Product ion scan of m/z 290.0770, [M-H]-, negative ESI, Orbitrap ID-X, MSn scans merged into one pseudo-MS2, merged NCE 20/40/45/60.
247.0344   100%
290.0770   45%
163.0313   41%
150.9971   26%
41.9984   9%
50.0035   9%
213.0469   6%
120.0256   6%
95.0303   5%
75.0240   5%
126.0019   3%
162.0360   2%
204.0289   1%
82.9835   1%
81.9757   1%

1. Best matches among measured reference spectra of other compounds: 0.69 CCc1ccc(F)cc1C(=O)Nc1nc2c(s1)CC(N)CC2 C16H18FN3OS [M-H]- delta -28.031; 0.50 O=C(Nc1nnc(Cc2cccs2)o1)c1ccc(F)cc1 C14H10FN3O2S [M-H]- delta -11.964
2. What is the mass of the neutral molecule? 291.0842
3. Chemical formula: C14H14FN3OS
4. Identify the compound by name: 3-FLUORO-N-{5-METHYL-4H,5H,6H,7H-[1,3]THIAZOLO[5,4-C]PYRIDIN-2-YL}BENZAMIDE
5. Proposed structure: CN1CCc2nc(NC(=O)c3cccc(F)c3)sc2C1
